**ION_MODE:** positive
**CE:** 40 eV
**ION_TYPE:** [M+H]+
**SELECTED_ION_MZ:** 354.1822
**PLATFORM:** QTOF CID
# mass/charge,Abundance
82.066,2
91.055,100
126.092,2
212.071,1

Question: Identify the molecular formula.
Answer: C20H23N3O3
Question: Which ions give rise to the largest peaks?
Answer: 91.055 C7H7+
Question: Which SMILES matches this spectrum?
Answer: NC(=O)CC1CCN(C(=O)c2ccc(OCc3ccccc3)nc2)CC1
Question: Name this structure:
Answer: 2-{1-[6-(benzyloxy)pyridine-3-carbonyl]piperidin-4-yl}acetamide
